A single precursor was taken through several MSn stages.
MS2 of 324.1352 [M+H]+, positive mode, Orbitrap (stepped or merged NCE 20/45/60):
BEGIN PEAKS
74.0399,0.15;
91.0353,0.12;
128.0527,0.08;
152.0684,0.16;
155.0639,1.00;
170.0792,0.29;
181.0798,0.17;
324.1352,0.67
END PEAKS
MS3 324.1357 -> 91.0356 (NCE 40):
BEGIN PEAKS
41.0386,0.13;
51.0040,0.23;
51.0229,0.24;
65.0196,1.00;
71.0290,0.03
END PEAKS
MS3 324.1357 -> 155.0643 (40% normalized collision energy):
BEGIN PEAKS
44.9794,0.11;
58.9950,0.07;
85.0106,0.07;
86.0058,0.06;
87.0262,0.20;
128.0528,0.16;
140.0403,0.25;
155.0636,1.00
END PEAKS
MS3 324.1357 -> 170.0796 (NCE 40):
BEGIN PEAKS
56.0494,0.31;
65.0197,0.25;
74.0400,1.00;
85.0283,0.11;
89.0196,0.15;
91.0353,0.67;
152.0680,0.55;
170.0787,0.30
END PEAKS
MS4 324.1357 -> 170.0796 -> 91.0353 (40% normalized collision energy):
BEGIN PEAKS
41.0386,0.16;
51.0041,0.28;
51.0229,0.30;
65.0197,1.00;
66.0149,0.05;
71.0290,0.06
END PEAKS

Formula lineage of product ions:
C13H21F3N3OS+ -(C9H16FN3OS)-> C4H5F2+
C13H21F3N3OS+ -(C6H10F3NO)-> C7H11N2S+
C13H21F3N3OS+ -(C7H10N2S)-> C6H11F3NO+ -(C2H6FNO)-> C4H5F2+
Give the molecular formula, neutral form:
C13H20F3N3OS
Candidate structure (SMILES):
CCc1cnc(N2CCN(CC(C)(O)C(F)(F)F)CC2)s1
